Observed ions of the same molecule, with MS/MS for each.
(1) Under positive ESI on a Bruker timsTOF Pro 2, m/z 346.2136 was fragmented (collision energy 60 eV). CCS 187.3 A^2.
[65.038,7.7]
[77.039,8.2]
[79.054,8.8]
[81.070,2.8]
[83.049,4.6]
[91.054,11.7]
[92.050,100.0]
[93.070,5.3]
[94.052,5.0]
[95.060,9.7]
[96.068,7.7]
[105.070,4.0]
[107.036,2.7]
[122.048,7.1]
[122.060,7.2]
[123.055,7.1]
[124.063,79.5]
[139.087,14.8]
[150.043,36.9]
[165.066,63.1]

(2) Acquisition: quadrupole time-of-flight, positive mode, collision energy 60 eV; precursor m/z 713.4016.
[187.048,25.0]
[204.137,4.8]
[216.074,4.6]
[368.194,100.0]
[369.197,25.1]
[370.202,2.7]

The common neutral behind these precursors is 345.2063 from 346.2136 as [M+H]+; 345.2062 from 713.4016 as [2M+Na]+.
- Which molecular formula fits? C19H27N3O3
- Formula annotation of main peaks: from the [M+H]+ precursor, 165.066 C8H9N2O2+; 150.043 C7H6N2O2+; 139.087 C7H11N2O+; 124.063 C6H8N2O+; 92.050 C6H6N+
- SMILES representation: COc1ccc(C)nc1NC(=O)N1CC2(CCC2)C1C1CCOCC1
- Any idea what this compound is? N-(3-methoxy-6-methylpyridin-2-yl)-1-(oxan-4-yl)-2-azaspiro[3.3]heptane-2-carboxamide
